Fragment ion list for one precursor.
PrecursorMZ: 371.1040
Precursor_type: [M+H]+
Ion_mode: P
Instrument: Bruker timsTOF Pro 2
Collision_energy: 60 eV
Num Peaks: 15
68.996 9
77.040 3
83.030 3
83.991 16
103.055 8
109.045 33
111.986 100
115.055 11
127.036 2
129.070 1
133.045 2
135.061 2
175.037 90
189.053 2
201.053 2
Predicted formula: C17H17F3N2O2S
Can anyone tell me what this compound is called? 4-(2-methyl-2-{[4-(trifluoromethoxy)phenyl]methyl}pyrrolidine-1-carbonyl)-1,3-thiazole
Please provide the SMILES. c1cc(CC2(C)CCCN2C(=O)c2cscn2)ccc1OC(F)(F)F
